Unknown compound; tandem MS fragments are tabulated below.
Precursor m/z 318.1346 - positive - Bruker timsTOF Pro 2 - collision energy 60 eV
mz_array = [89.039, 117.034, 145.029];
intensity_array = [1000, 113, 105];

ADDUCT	[M+H]+
FORMULA	C17H19NO5
SMILES	COCC1CC(OC)CN1C(=O)c1cc2ccccc2c(=O)o1
